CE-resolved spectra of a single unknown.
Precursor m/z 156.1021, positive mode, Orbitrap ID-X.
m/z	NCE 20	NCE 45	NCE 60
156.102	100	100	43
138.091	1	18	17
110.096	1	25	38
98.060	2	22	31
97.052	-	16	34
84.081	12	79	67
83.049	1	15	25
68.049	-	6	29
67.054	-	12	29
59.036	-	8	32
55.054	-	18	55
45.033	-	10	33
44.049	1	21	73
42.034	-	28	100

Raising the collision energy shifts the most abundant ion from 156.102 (C8H14NO2+) to 42.034 (C2H4N+).
ADDUCT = [M+H]+
FRAGMENTS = 138.091 C8H12NO+; 110.096 C7H12N+; 98.060 C5H8NO+; 97.052 C5H7NO+; 84.081 C5H10N+; 83.049 C5H7O+; 68.049 C4H6N+; 67.054 C5H7+
FORMULA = C8H13NO2
CLASS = Morpholines
NP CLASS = Alkaloids / Ornithine alkaloids
NAME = Scopine
SMILES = CN1C2CC(O)CC1C1OC12
MAIN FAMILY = Solanaceae
